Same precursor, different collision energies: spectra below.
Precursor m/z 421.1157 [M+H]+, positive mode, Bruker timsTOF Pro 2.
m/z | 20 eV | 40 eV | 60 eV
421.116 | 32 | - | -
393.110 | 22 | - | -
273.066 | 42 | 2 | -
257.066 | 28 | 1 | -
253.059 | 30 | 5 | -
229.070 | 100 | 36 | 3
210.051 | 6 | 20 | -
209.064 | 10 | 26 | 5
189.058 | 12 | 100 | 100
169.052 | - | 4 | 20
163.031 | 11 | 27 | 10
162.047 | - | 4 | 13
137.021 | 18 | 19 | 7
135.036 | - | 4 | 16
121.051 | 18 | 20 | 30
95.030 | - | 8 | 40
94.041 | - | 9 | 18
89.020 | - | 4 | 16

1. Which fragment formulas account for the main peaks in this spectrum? 273.066 C12H9F4N2O+, 253.059 C12H8F3N2O+, 163.031 C8H4FN2O+, 135.036 C7H4FN2+, 95.030 C6H4F+, 89.020 C4H3F2+
2. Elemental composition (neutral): C17H12F4N8O
3. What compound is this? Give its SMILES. Fc1cccc(-c2noc(C3(C(F)(F)F)CCN(c4nccn5nnnc45)C3)n2)c1
